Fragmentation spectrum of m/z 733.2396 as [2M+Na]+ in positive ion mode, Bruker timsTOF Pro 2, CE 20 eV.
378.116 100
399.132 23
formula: C15H16F3N5O2
rdbe: 9
